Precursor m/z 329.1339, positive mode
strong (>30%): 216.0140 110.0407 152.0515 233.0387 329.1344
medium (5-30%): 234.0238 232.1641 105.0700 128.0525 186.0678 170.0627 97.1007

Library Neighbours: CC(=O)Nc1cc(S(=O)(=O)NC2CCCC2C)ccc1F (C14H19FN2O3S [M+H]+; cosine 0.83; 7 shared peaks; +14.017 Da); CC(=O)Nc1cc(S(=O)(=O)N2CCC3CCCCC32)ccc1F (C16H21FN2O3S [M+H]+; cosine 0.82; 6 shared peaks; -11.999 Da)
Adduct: [M+H]+
Formula: C15H21FN2O3S
Fragments: 234.0238 C11H8NO3S+; 233.0387 C8H10FN2O3S+; 216.0140 C8H7FNO3S+; 152.0515 C8H7FNO+; 110.0407 C6H5FN+
Smiles: CC(=O)Nc1cc(S(=O)(=O)NC2CCC(C)CC2)ccc1F
Name: N-(2-fluoro-5-{[(1r,4r)-4-methylcyclohexyl]sulfamoyl}phenyl)acetamide
Instrument: Bruker timsTOF Pro 2
Collision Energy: stepped 20/40/60 eV
Ccs: 188.1
